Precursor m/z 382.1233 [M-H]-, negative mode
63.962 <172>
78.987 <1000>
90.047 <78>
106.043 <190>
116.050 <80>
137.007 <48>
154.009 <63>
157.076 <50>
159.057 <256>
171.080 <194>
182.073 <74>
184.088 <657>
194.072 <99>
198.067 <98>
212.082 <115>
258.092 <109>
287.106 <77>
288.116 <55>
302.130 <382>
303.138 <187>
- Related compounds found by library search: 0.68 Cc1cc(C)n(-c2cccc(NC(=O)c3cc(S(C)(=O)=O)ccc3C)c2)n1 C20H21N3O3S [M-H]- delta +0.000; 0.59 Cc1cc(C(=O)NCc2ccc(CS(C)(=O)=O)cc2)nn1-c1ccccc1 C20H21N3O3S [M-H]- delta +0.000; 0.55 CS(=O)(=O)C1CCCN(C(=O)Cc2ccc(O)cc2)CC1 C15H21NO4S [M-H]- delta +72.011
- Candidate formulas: C20H21N3O3S (+0.6 ppm), C11H25Cl2F2N5O3 (+0.8 ppm), C9H22Cl2F3N9 (-5.6 ppm); 114 CHNOPSFCl formulas within 10 ppm
- Molecular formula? C20H21N3O3S
- formula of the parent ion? C20H20N3O3S-
- Assigned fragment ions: 303.138 C19H17N3O-; 302.130 C19H16N3O-; 184.088 C11H10N3-; 78.987 CH3O2S-; 63.962 O2S-
- Write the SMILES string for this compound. Cc1ccccc1-c1cc(NC(=O)c2ccc(C)c(S(C)(=O)=O)c2)n(C)n1
- Substance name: 3-methanesulfonyl-4-methyl-N-[1-methyl-3-(2-methylphenyl)-1H-pyrazol-5-yl]benzamide
- Which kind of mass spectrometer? Bruker timsTOF Pro 2
- Energy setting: 60 eV
- CCS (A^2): 201.6
